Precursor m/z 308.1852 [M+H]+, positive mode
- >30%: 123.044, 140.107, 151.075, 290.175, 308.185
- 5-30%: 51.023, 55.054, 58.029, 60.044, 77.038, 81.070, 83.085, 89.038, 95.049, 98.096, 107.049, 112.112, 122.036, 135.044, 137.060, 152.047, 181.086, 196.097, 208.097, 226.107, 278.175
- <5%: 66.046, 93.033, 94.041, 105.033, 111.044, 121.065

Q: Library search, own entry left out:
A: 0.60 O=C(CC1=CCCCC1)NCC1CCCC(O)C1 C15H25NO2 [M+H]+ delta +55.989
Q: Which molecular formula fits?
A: C17H25NO4
Q: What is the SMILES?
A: CCOc1cc(CO)ccc1OCC(=O)NC1CCCCC1
Q: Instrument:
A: Orbitrap ID-X, MSn scans merged into one pseudo-MS2
Q: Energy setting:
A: merged NCE 15/20/30/40/60
